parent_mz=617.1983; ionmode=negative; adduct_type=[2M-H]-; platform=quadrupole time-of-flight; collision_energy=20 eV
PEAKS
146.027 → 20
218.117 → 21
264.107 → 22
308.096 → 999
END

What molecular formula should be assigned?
C15H19NO4S
Note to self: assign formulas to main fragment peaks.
308.096 C15H18NO4S-
What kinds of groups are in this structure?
carboxylic acid, amide, methoxy, thioether, benzene ring
Can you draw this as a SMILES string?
COc1cc(CC(=O)NC2(C(=O)O)CCSC2)ccc1C
